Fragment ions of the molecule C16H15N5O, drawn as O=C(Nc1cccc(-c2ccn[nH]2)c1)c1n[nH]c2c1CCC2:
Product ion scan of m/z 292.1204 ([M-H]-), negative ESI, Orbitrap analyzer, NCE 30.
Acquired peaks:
41.998:610 52.019:74 105.045:37 107.061:218 158.072:56 184.051:999 249.114:697 292.120:618
